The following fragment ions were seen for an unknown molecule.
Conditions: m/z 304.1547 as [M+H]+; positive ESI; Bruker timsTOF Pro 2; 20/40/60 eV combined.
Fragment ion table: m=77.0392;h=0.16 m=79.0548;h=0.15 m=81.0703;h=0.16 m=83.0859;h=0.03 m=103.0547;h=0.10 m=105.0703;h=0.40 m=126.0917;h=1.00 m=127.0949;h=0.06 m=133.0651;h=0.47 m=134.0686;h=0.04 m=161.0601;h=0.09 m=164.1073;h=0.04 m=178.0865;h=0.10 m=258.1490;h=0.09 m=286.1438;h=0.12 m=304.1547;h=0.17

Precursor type [M+H]+; M(neutral) = 304.1547 - 1.0073 = 303.1474 Da.
For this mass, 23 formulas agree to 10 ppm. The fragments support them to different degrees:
C17H21NO4 +1.2 ppm, 97%
C11H22N5O3P +4.6 ppm, 95%
C10H18FN7O3 +6.3 ppm, 95%
Consensus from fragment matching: C17H21NO4 (+1.2 ppm error, RDBE 8).
Breaking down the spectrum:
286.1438 C17H20NO3+, loss of water (H2O)
178.0865 C10H12NO2+, loss of C7H10O2
133.0651 C9H9O+, loss of C8H13NO3
126.0917 C7H12NO+, loss of C10H10O3
105.0703 C8H9+, loss of C9H13NO4
103.0547 C8H7+, loss of C9H15NO4
81.0703 C6H9+, loss of C11H13NO4
79.0548 C6H7+, loss of C11H15NO4
77.0392 C6H5+, loss of C11H17NO4; phenyl
Best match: O=C(O)C1CCC(NC(=O)C2(Oc3ccccc3)CC2)CC1 [C17H21NO4]
